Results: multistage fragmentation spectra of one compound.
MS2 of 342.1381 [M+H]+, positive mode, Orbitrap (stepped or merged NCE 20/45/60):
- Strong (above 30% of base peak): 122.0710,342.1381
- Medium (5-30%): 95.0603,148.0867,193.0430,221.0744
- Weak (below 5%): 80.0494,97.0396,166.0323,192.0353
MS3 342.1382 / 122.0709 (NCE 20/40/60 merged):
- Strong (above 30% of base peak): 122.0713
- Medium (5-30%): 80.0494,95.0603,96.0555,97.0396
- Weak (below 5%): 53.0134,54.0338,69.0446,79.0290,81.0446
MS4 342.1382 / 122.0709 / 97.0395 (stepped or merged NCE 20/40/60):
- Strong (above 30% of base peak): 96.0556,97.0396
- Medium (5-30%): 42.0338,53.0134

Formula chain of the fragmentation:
C17H20N5OS+, minus C11H12N2OS gives C6H8N3+
Neutral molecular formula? C17H19N5OS. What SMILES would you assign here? CCOc1ccc2nc(N3CCN(c4ncccn4)CC3)sc2c1.
